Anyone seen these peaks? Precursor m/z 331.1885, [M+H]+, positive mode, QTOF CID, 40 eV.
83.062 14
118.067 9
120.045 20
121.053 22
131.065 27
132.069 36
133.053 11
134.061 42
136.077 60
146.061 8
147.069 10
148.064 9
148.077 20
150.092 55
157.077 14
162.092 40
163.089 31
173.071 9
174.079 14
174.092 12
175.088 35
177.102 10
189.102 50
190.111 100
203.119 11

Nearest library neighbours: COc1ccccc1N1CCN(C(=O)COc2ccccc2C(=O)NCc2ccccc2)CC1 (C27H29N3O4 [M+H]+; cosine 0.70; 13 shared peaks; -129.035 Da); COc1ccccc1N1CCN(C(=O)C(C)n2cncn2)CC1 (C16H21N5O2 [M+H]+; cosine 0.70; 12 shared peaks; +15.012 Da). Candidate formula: C16H22N6O2. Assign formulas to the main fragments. 190.111 C9H12N5+; 189.102 C11H13N2O+; 150.092 C9H12NO+; 136.077 C8H10NO+; 134.061 C8H8NO+. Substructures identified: amide; methoxy; aniline nitrogen; benzene ring; piperazine. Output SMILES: CCc1nnnn1CC(=O)N1CCN(c2ccccc2OC)CC1.
